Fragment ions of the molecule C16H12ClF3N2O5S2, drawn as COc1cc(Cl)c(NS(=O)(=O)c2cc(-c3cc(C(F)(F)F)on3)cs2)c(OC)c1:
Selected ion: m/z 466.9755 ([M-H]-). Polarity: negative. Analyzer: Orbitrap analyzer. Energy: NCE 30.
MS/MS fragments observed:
136.001,20.1
217.988,100.0
281.949,42.2
372.965,4.5
451.950,23.5
466.973,9.7
